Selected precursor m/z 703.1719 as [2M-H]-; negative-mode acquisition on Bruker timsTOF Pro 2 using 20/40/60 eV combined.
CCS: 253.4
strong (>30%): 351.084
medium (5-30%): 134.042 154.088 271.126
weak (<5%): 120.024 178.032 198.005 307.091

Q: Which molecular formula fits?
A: C16H17FN2O4S
Q: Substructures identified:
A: carboxylic acid, nitrile, sulfonamide, benzene ring, pyrrolidine, aryl fluoride
Q: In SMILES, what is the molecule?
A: N#Cc1cc(F)ccc1CS(=O)(=O)N1CC2CCCC2C1C(=O)O
